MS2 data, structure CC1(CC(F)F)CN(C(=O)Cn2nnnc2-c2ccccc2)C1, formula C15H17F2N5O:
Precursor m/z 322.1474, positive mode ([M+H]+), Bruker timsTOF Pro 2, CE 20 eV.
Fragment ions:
322.1477, 100; 279.1308, 38; 219.1061, 12; 176.0887, 40; 163.1047, 3; 162.0733, 5;
148.0941, 11; 104.0503, 5; 99.0615, 2
